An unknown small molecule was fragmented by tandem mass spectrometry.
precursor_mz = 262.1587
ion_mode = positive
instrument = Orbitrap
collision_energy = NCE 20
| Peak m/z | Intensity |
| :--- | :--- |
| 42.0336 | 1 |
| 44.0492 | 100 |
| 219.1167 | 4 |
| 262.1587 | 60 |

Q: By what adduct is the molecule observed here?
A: [M+H]+
Q: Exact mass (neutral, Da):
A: 261.1517
Q: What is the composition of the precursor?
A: C19H20N+
Q: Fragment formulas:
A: 219.1167 C17H15+; 44.0492 C2H6N+
Q: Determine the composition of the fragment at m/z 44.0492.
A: C2H6N+
Q: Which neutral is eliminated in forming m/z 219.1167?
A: C2H5N
Q: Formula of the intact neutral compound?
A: C19H19N
Q: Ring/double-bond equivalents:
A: 11
Q: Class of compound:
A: Benzenoids > Dibenzocycloheptenes
Q: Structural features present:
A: tertiary amine; benzene ring
Q: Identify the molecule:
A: Setiptiline
Q: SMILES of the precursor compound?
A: CN1CCC2=C(C1)c1ccccc1Cc1ccccc12
